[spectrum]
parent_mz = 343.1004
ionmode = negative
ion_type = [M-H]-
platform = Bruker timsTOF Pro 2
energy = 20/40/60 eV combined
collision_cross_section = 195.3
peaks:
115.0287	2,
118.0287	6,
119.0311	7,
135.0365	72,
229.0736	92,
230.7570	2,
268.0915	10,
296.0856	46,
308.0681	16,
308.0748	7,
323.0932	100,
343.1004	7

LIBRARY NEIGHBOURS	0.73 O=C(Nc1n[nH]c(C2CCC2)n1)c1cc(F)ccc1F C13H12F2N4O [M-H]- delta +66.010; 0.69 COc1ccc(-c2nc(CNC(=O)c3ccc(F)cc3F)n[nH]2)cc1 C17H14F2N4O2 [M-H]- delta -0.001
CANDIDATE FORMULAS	C14H18ClF5N2 (-0.6 ppm), C11H16N6O7 (-1.1 ppm), C17H14F2N4O2 (-2.3 ppm), C11H19ClF6N2O (-3.9 ppm), C11H18F6O5 (+5.3 ppm); 88 CHNOPSFCl formulas within 10 ppm
FORMULA	C17H14F2N4O2
FRAGMENTS	323.0932 C17H12FN4O2-, 296.0856 C16H11FN3O2-, 229.0736 C11H9N4O2-
NAME	2,6-difluoro-N-{[5-(4-methoxyphenyl)-1H-1,2,4-triazol-3-yl]methyl}benzamide
SMILES	COc1ccc(-c2nc(CNC(=O)c3c(F)cccc3F)n[nH]2)cc1
